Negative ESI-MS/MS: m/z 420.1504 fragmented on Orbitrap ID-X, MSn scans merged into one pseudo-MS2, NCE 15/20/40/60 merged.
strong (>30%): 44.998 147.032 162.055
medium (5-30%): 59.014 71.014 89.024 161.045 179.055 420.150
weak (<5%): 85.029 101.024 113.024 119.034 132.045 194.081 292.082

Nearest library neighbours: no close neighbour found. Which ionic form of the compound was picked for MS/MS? [M+HCOO]-. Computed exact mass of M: 375.1529. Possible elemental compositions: C17H24ClF2N3O2 (-0.8 ppm), C15H20F3N5O3 (+1.0 ppm), C16H25NO9 (-2.0 ppm), C9H21F3N9O2P (+3.7 ppm), C12H27ClFN5O3S (+3.9 ppm); 40 CHNOPSFCl formulas within 5 ppm. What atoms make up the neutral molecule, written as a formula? C16H25NO9. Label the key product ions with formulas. 179.055 C6H11O6-; 162.055 C9H8NO2-; 147.032 C8H5NO2-; 59.014 C2H3O2-; 44.998 CHO2-. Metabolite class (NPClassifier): Amino acids and Peptides; Amino acid glycosides; Cyanogenic glycosides. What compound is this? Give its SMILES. COC1CC(OC2OC(CO)C(O)C(O)C2O)C(=CC#N)C(O)C1OC. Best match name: Simmondsin.
